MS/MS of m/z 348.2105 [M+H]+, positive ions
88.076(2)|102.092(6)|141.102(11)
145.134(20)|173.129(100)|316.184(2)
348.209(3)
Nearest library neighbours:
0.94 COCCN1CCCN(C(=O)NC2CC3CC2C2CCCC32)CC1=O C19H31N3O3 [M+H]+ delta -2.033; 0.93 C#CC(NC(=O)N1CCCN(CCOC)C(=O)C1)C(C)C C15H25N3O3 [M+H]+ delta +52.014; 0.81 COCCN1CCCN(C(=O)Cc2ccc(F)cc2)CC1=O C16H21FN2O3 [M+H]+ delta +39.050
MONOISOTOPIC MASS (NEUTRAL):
347.2020
Neutral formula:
C16H27F2N3O3
In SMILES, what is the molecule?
COCCN1CCCN(C(=O)NCC2CCC(F)(F)CC2)CC1=O
Which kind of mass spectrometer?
Bruker timsTOF Pro 2
CE:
20 eV
